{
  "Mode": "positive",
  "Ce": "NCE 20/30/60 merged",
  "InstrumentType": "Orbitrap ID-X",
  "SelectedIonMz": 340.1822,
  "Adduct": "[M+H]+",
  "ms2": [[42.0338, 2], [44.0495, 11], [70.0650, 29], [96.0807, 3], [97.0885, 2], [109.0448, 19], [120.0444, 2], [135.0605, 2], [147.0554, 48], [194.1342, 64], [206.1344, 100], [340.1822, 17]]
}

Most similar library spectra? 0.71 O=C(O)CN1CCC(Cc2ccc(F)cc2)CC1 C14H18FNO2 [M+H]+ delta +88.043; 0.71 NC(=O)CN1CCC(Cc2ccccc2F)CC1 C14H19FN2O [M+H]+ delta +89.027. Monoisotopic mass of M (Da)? 339.1747. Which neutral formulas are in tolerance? C20H22FN3O (+0.7 ppm), C23H21N3 (+4.1 ppm), C18H27FNO2P (-4.2 ppm); 16 CHNOPSFCl formulas within 5 ppm. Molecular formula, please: C20H22FN3O. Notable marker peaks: 109.0448 = fluorobenzyl. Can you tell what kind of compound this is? Piperidines / Benzylpiperidines. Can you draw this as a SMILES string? Oc1ccc2nc(CN3CCC(Cc4ccccc4F)CC3)[nH]c2c1.
